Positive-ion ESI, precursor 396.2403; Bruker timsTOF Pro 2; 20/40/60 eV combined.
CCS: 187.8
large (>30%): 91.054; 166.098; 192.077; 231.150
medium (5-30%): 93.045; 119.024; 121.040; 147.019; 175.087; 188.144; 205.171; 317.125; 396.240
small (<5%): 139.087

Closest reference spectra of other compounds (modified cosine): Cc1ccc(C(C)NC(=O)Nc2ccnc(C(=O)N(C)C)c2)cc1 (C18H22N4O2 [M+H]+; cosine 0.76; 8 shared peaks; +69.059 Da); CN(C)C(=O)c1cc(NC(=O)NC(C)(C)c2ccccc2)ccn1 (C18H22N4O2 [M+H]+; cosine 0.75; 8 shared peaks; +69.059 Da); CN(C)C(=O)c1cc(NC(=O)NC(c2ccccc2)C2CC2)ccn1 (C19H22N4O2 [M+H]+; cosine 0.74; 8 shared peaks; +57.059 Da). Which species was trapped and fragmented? [M+H]+. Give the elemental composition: C22H29N5O2. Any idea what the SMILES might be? CN(C)C(=O)c1cc(NC(=O)NCC2CCCN(Cc3ccccc3)C2)ccn1.
